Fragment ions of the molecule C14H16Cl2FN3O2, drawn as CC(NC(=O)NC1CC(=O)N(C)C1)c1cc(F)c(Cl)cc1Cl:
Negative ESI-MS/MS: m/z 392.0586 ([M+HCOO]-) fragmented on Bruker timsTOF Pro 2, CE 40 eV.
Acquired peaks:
strong (>30%): 85.0396 [C3H5N2O-] 96.0446 [C5H6NO-] 162.9524 [C6H2Cl2F-] 249.0009 [C9H8Cl2FN2O-]
medium (5-30%): 82.9534
